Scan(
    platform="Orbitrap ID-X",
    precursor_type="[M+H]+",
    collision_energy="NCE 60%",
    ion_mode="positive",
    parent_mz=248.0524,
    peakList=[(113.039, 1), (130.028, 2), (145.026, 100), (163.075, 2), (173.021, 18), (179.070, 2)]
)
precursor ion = C10H9F3NO3+
fragments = 173.021 C8H4F3O+; 145.026 C7H4F3+
formula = C10H8F3NO3
rdbe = 6
groups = carboxylic acid, amide, benzene ring, trifluoromethyl
smiles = O=C(O)CNC(=O)c1ccccc1C(F)(F)F
